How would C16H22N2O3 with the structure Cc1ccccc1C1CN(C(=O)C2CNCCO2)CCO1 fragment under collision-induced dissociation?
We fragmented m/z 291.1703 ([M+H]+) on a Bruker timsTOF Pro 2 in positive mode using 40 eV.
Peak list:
86.060	100
91.054	2
105.070	5
117.070	10
119.086	7
128.063	3
131.073	3
131.086	5
133.089	7
134.096	5
143.086	4
145.089	4
158.096	3
160.113	7
178.123	45
188.108	4
190.123	4
202.122	2
Collision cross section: 174.2
